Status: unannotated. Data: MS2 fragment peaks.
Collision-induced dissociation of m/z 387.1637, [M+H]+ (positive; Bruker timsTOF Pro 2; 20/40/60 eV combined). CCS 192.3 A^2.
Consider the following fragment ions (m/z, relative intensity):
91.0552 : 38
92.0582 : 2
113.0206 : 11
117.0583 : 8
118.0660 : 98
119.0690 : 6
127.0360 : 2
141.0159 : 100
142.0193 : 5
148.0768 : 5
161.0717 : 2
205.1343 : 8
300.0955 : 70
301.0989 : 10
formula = C20H20F2N4O2
smiles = CCN(Cc1ccccc1NCc1noc(-c2ccc(F)cc2F)n1)C(C)=O
